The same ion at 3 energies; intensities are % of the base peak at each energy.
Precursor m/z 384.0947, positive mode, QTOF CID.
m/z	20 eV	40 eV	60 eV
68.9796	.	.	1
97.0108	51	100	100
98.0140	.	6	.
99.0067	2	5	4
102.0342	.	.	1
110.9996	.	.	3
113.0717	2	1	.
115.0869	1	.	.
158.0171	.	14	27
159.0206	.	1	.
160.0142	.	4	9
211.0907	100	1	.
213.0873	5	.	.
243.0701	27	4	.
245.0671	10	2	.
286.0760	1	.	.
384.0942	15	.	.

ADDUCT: [M+H]+
FRAGMENTS: 243.0701 C11H13ClFN2O+, 158.0171 C7H6ClFN+, 97.0108 C5H5S+
FORMULA: C17H19ClFN3O2S
SMILES: CCN(CC(=O)NCc1cccs1)CC(=O)Nc1cc(Cl)ccc1F
NAME: 2-({[(5-chloro-2-fluorophenyl)carbamoyl]methyl}(ethyl)amino)-N-[(thiophen-2-yl)methyl]acetamide
